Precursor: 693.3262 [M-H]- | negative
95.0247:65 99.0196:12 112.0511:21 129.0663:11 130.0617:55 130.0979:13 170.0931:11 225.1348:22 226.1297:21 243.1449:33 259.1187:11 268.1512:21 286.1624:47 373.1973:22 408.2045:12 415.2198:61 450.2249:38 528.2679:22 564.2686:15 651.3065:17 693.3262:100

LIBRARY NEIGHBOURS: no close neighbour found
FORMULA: C33H43FN10O6
NAME: Nemifitide
SMILES: NC(=O)C(Cc1c[nH]c2ccccc12)NC(=O)CNC(=O)C(CCCN=C(N)N)NC(=O)C1CC(O)CN1C(=O)C(N)Cc1ccc(F)cc1
INSTRUMENT: Orbitrap ID-X, MSn scans merged into one pseudo-MS2
COLLISION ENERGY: merged NCE 20/30/40/60
